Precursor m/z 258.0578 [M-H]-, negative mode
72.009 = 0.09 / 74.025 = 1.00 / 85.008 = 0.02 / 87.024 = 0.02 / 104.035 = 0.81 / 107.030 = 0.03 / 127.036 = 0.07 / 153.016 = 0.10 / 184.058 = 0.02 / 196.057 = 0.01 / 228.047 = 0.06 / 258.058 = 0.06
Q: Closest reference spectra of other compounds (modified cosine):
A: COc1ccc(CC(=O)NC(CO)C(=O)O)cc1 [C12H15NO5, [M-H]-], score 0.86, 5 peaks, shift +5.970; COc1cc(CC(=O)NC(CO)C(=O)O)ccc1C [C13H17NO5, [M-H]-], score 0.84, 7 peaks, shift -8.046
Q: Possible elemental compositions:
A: C7H10FN7OS (-0.3 ppm), C6H12ClF2N5O2 (+1.2 ppm), C11H11F2NO4 (-2.1 ppm), C11H15Cl2N3 (+3.0 ppm), C10H9N7S (+4.1 ppm); 15 CHNOPSFCl formulas within 5 ppm
Q: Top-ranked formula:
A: C11H11F2NO4
Q: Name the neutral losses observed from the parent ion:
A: CH2O (formaldehyde) to 228.047
Q: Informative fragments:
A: 74.025 = glycinate
Q: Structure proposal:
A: O=C(Cc1ccc(F)c(F)c1)NC(CO)C(=O)O
Q: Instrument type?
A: Orbitrap ID-X, MSn scans merged into one pseudo-MS2
Q: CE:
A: stepped or merged NCE 20/30/40/60
